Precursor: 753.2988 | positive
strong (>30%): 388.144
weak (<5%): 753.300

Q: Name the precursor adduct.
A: [2M+Na]+
Q: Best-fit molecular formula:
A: C21H20FN3O2
Q: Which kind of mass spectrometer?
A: Bruker timsTOF Pro 2
Q: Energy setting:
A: 20 eV
Q: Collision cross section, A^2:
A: 256.9
